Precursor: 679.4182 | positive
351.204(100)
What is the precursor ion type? [2M+Na]+
Anyone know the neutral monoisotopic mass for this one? 328.2151
Formula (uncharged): C20H28N2O2
What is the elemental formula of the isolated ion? C40H56N4NaO4+
Which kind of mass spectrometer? Bruker timsTOF Pro 2
Collision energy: 20/40/60 eV combined
Collision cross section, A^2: 265.3
